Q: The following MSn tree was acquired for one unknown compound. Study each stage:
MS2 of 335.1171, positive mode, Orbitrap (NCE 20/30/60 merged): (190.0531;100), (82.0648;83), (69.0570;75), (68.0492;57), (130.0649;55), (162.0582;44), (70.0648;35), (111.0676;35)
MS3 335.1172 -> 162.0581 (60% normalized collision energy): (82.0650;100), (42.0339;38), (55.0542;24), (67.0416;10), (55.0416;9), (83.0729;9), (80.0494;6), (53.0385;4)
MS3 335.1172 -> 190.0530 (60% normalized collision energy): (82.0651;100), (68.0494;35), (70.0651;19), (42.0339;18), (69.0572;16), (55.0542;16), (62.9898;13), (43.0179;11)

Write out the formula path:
C15H19N4O3S+ -(C9H7N3O)-> C6H12NO2S+
C15H19N4O3S+ -(C8H7N3)-> C7H12NO3S+
Adduct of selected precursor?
[M+H]+
Composition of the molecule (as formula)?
C15H18N4O3S
Top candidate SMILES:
n1(CC(=O)N2CCC(S(C)(=O)=O)C2)cc(-c2ccccc2)nn1
